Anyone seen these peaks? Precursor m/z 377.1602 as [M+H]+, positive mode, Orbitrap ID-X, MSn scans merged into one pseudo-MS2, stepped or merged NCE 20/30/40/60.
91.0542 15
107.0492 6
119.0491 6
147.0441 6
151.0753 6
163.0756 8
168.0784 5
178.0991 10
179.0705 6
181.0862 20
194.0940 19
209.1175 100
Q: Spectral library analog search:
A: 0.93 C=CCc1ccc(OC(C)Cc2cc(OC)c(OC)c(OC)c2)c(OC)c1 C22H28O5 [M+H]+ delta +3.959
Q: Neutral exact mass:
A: 376.1522
Q: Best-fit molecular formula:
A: C20H24O7
Q: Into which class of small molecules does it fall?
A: Benzene and substituted derivatives / Benzoic acids and derivatives
Q: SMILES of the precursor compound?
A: COc1cc(C(=O)O)ccc1OC(C)Cc1cc(OC)c(OC)c(OC)c1
Q: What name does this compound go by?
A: 3-methoxy-4-[1-(3,4,5-trimethoxyphenyl)propan-2-yloxy]benzoic acid
